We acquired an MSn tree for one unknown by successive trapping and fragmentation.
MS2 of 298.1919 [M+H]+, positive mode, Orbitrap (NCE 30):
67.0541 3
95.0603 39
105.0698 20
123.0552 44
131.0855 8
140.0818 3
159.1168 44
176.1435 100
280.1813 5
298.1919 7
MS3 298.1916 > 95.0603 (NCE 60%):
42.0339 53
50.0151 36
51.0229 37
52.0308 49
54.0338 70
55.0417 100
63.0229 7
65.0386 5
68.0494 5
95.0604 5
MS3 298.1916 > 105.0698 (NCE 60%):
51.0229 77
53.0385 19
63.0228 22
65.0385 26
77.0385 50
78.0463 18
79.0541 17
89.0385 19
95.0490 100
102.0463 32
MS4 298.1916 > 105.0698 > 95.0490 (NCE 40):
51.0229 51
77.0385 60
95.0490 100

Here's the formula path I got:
C18H24N3O+ -(C13H17NO)-> C5H7N2+
C18H24N3O+ -(C10H15N3O)-> C8H9+
1. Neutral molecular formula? C18H23N3O
2. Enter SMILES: Cc1ccc(C2CCCCN2C(=O)Cc2ccn(C)n2)cc1
